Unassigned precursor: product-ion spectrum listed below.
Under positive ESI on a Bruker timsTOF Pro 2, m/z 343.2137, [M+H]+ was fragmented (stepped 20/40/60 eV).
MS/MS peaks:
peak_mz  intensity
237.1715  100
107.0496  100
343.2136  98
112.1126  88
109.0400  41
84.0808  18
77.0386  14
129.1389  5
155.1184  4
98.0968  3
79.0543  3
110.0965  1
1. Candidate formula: C19H26N4O2
2. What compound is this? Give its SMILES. CCN1CCCC1CN(Cc1ccc(O)cc1)C(=O)c1cn[nH]c1C
3. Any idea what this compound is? N-[(1-ethylpyrrolidin-2-yl)methyl]-N-[(4-hydroxyphenyl)methyl]-5-methyl-1H-pyrazole-4-carboxamide
